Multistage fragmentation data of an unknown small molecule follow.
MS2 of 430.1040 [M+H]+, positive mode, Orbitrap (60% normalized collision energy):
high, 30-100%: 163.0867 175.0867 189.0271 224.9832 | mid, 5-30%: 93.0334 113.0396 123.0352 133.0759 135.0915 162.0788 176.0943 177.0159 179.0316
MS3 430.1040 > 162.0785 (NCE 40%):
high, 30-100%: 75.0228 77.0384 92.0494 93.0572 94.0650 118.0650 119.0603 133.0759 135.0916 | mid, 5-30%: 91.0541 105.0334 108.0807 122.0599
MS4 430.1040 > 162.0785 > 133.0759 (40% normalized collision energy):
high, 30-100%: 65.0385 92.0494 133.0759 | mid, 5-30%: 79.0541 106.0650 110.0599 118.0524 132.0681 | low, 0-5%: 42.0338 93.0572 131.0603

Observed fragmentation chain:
C18H19F3N3O4S+ -(C9H9F3NO3S)-> C9H10N2O+ -(CHO)-> C8H9N2+
Empirical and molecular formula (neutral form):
C18H18F3N3O4S
Enter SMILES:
Cc1nn(CCNS(=O)(=O)c2ccc(OC(F)(F)F)cc2)c(C)c1-c1ccco1
